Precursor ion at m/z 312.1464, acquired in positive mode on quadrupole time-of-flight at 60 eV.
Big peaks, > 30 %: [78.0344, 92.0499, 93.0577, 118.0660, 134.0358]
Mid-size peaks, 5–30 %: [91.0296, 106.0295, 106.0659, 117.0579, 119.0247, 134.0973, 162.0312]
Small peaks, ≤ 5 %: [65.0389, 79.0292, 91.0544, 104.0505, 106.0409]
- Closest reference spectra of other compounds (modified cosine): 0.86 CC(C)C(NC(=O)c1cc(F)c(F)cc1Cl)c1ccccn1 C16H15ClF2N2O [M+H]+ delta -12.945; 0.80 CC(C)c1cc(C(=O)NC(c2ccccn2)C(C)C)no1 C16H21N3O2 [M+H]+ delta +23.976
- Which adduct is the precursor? [M+H]+
- Exact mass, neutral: 311.1382
- Top-ranked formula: C16H17N5O2
- Fragment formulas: 162.0312 C7H4N3O2+; 134.0973 C9H12N+; 134.0358 C6H4N3O+; 118.0660 C8H8N+; 106.0659 C7H8N+; 93.0577 C6H7N+; 92.0499 C6H6N+; 78.0344 C5H4N+
- Predicted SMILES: C(CCC)(NC(=O)c1ccc2n[nH]c(=O)n2c1)c1ccccn1
- Which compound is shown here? 3-oxo-N-[1-(pyridin-2-yl)butyl]-2H,3H-[1,2,4]triazolo[4,3-a]pyridine-6-carboxamide
